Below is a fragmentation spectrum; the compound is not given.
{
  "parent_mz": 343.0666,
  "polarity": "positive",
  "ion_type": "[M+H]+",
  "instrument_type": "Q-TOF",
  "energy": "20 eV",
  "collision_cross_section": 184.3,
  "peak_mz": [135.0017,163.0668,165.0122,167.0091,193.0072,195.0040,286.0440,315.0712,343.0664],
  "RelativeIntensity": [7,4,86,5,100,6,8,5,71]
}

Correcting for [M+H]+, the parent compound comes out at 343.0666 - 1.0073 = 342.0593 Da.
127 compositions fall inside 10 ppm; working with C16H11FN4O2S (+1.9 ppm; RDBE 13).
Fragment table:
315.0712 C15H12FN4OS+, loss of carbon monoxide (CO)
165.0122 C7H5N2OS+, loss of C9H7FN2O
163.0668 C9H8FN2+, loss of C7H4N2O2S
135.0017 C6H3N2S+, loss of C10H9FN2O2
Annotated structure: 3-{[3-(3-fluoro-4-methylphenyl)-1,2,4-oxadiazol-5-yl]methyl}-3H,4H-thieno[2,3-d]pyrimidin-4-one (C16H11FN4O2S), Cc1ccc(-c2noc(Cn3cnc4sccc4c3=O)n2)cc1F
